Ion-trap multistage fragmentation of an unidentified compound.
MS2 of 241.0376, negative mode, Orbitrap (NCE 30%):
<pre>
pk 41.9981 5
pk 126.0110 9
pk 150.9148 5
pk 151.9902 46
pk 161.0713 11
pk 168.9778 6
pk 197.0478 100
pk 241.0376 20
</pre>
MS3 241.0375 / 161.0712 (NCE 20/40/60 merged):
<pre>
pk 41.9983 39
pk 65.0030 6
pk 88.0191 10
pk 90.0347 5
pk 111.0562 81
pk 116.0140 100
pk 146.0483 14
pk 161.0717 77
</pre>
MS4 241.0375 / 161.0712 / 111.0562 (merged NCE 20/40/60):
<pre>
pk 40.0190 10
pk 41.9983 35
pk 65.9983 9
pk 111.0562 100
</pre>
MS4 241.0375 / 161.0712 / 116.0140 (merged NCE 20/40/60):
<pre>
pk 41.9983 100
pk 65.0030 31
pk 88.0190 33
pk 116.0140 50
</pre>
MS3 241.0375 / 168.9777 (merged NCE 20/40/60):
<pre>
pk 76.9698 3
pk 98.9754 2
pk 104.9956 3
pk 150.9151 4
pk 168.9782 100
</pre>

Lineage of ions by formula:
C10H10ClN2O3-, minus CHClO2 gives C9H9N2O-, minus C4H2 gives C5H7N2O-
C10H10ClN2O3-, minus CHClO2 gives C9H9N2O-, minus C2H7N gives C7H2NO-
ADDUCT: [M-H]-
FORMULA: C10H11ClN2O3
SMILES: CN(C)C(=O)Nc1ccc(C(=O)O)c(Cl)c1
